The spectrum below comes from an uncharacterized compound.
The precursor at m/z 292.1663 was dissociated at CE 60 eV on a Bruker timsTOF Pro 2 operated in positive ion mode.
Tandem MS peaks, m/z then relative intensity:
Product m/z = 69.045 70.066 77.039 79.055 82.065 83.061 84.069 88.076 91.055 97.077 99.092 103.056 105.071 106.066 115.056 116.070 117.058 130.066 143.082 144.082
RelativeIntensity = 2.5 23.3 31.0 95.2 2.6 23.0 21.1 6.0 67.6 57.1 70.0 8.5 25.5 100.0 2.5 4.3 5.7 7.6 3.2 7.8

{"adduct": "[M+H]+", "precursor_ion": "C15H22N3O3+", "fragments": "106.066 C7H8N+, 99.092 C5H11N2+, 97.077 C5H9N2+, 91.055 C7H7+, 79.055 C6H7+", "diagnostic_ions": "91.055 = benzyl/tropylium; 77.039 = phenyl", "formula": "C15H21N3O3", "rdbe": "7", "smiles": "COC(=O)CN1CCN(C(C(N)=O)c2ccccc2)CC1"}
